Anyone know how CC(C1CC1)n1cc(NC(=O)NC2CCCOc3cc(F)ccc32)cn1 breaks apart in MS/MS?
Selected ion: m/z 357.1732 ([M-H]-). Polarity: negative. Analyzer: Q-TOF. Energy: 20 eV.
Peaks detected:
# m/z rel_int ion
81.034 7 C5H5O-
111.025 55 C6H4FO-
138.036 2 C7H5FNO-
150.104 58 C8H12N3-
163.056 8 C10H8FO-
178.032 4 C9H5FNO2-
180.083 16 C10H11FNO-
206.063 74 C11H9FNO2-
284.157 3
314.167 2 C18H21FN3O-
357.174 100 C19H22FN4O2-
CCS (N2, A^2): 195.9
